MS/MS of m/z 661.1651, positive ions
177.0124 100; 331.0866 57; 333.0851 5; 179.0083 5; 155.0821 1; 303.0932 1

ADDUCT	[2M+H]+
FORMULA	C15H14N4O3S
FRAGMENTS	177.0124 C8H5N2OS+
RDBE	11
SMILES	O=C1CC(N(C(=O)c2cc(-c3cccs3)n[nH]2)C2CC2)C(=O)N1
NAME	N-cyclopropyl-N-(2,5-dioxopyrrolidin-3-yl)-3-(thiophen-2-yl)-1H-pyrazole-5-carboxamide
INSTRUMENT	Bruker timsTOF Pro 2
COLLISION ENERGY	stepped 20/40/60 eV
CCS	253.1
